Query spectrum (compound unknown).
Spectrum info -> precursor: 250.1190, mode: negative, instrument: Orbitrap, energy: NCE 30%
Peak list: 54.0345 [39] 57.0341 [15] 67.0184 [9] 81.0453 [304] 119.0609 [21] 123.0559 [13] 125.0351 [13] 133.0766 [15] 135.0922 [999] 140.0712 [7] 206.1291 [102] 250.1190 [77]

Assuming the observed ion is [M-H]-, M is 250.1190 + 1.0073 = 251.1263 Da.
At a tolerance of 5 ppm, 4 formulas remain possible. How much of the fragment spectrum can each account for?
C7H18ClN7O +0.6 ppm, 24%
C10H19F2N3S -2.0 ppm, 87%
C12H17N3O3 -2.8 ppm, 100%
C12H20ClF2N +4.2 ppm, 3%
Assigning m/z 206.1291 as C11H16N3O- works for C12H17N3O3; the same peak has no subformula in C10H19F2N3S.
Record: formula C12H17N3O3; mass accuracy -2.8 ppm; RDBE 6; chosen by fragment support.
Proposed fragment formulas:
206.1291 C11H16N3O-, loss of carbon dioxide (CO2)
135.0922 C8H11N2-, loss of C4H5NO3
81.0453 C4H5N2-, loss of C8H11NO3
54.0345 C3H4N-, loss of C9H12N2O3
Cleavage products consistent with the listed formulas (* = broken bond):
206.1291 *C1CCC(=O)N(CC)C1c1ccnn1C
81.0453 *c1ccnn1C
Solution: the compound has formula C12H17N3O3 and SMILES CCN1C(=O)CCC(C(=O)O)C1c1ccnn1C.
